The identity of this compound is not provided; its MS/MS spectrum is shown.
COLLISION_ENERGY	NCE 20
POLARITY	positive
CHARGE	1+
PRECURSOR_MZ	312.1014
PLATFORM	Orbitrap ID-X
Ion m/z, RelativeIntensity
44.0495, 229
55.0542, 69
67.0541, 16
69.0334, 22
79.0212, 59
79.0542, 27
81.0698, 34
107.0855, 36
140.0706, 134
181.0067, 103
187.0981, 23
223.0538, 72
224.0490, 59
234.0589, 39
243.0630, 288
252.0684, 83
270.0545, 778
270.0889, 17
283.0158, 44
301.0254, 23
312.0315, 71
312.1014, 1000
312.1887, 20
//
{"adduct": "[M+H]+", "formula": "C13H17N3O4S", "smiles": "CC(NS(=O)(=O)c1ccc2c(cnn2C(C)C)c1)C(=O)O"}
